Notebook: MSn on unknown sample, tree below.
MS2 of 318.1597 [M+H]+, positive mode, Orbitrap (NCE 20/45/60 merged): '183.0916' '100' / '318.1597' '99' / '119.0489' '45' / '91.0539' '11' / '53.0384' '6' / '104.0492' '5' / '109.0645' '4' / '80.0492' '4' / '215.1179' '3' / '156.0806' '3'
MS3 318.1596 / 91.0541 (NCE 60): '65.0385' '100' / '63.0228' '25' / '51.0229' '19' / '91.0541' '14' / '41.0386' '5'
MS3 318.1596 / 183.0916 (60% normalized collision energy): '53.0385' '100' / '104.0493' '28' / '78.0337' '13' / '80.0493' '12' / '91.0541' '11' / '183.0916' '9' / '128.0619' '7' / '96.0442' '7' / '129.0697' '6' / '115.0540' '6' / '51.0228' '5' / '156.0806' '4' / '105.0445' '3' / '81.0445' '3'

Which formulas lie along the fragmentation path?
C20H20N3O+, minus C13H13N3O gives C7H7+
C20H20N3O+, minus C8H9NO gives C12H11N2+
FORMULA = C20H19N3O
SMILES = Cc1ccccc1C(=O)NCCc1cnc(-c2ccccc2)nc1
